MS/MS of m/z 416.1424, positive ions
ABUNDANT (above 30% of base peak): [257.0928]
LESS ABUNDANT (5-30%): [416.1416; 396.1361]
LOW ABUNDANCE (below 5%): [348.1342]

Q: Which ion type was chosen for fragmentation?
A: [M+H]+
Q: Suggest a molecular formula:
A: C21H19F2N3O4
Q: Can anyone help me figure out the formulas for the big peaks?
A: 396.1361 C21H19FN3O4+; 348.1342 C20H18N3O3+
Q: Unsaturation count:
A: 13
Q: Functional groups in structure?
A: amide; benzene ring
Q: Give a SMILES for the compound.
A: Cc1noc(C)c1CC(=O)Nc1cccc(C(=O)Nc2cccc(OC(F)F)c2)c1
Q: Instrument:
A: Bruker timsTOF Pro 2
Q: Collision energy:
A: 20 eV
Q: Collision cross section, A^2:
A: 195.2
